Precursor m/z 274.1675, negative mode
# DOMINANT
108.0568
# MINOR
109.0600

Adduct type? [M-H]-
Candidate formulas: C14H21N5O (+0.6 ppm), C14H29NS2 (+2.3 ppm), C11H22FN5O2 (-3.5 ppm), C9H21F4N5 (+5.3 ppm), C12H26N3O2P (-5.4 ppm); 7 CHNOPSFCl formulas within 10 ppm
Q: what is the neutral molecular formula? C14H21N5O
Which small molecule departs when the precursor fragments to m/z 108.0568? C9H14N2O
Tentative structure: C=CCN1CCC(NC(=O)Nc2ccnc(C)n2)CC1
Which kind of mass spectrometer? Bruker timsTOF Pro 2
CE: 40 eV
Collision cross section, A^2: 172.8
